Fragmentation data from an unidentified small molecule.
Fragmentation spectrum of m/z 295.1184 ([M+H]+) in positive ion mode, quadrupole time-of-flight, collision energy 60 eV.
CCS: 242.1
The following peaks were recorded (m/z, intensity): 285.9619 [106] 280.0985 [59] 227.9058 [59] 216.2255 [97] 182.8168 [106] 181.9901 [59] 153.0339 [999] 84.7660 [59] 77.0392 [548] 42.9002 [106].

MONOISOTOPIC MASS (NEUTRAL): 294.1117. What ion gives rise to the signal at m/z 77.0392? C6H5+. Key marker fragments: 77.0392 = phenyl. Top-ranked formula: C16H14N4O2. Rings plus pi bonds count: 12. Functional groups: amide, benzene ring, pyrazole. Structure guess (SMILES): O=C(CNC(=O)c1ccccc1)Nc1cccc2[nH]ncc12. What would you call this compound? N-(1H-indazol-4-yl)-2-(phenylformamido)acetamide.
